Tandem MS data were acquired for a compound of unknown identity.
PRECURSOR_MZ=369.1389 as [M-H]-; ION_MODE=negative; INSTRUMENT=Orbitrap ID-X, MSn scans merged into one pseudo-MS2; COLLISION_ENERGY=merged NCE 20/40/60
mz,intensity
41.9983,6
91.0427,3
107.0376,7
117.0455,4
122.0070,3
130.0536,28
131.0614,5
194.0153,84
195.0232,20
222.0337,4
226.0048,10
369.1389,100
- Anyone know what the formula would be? C19H22N4O2S
- Translate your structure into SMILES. Cc1ccccc1N1CCN(CC2=NS(=O)(=O)c3ccccc3N2)CC1
